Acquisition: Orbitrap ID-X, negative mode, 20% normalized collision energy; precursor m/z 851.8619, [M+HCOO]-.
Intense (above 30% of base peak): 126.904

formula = C18H24I3N3O9
class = Benzene and substituted derivatives / Benzoic acids and derivatives
smiles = O=C(NCC(O)CO)c1c(I)c(C(=O)NCC(O)CO)c(I)c(N(CCO)C(=O)CO)c1I
name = ioversol
